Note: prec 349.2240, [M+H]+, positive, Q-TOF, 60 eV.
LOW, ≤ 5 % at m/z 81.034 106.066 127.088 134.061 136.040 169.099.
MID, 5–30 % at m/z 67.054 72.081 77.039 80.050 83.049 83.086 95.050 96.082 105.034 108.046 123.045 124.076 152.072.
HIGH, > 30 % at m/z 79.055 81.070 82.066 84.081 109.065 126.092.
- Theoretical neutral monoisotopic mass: 348.2161
- Best-fit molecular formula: C18H28N4O3
- Which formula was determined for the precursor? C18H29N4O3+
- Fragmentation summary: 84.081 C5H10N+, 82.066 C5H8N+, 81.070 C6H9+
- Indicative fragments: 84.081 = tetrahydropyridinium (piperidine type)
- Please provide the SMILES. o1cccc1C(CNC(=O)N1CCC(CC(N)=O)CC1)N1CCCC1
